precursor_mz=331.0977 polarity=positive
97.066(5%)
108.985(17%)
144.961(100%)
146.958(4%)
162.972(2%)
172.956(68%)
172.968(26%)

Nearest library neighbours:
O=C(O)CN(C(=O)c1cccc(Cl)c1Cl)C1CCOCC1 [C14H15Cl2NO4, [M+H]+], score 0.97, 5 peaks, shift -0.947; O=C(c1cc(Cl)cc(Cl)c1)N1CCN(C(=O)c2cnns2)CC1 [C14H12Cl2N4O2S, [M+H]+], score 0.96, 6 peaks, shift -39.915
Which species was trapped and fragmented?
[M+H]+
Formula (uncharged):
C15H20Cl2N2O2
What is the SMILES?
CN(C)C1(CNC(=O)c2ccc(Cl)c(Cl)c2)CCOCC1
MS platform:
Bruker timsTOF Pro 2
CE:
60 eV
CCS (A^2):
178.2
